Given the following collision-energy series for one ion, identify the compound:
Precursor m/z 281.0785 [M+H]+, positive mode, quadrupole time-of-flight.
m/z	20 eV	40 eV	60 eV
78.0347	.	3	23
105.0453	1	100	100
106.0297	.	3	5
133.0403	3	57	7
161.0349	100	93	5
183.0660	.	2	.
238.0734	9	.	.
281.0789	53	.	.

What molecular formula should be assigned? C13H8N6O2
Resolved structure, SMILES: O=c1[nH]c2cccc(-c3nc(-c4cnccn4)no3)c2[nH]1
